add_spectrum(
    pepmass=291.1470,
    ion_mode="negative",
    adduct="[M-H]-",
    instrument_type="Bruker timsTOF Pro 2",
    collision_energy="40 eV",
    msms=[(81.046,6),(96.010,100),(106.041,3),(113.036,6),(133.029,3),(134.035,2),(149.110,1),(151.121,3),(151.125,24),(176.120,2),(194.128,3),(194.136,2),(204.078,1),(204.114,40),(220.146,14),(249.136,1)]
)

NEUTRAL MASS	292.1535
PRECURSOR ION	C14H19N4O3-
FRAGMENTS	220.146 C12H18N3O-; 204.114 C11H14N3O-; 151.125 C9H15N2-; 113.036 C4H5N2O2-; 96.010 C4H2NO2-; 81.046 C4H5N2-
FORMULA	C14H20N4O3
RDBE	7
GROUPS	amide; imide; pyrazole
SMILES	C1C(=O)NC(=O)C1NC(=O)c1cnn(CCC(C)C)c1C
